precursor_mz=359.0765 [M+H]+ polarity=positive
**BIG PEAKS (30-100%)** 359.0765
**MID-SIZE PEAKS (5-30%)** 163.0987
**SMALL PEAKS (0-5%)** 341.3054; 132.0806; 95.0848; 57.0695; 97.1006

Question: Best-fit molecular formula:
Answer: C16H14ClF3N2O2
Question: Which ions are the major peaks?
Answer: 163.0987 C10H13NO+
Question: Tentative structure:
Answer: C1COCCN1c1ccc(Oc2ncc(C(F)(F)F)cc2Cl)cc1
Question: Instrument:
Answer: Orbitrap ID-X
Question: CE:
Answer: 20% (normalized)
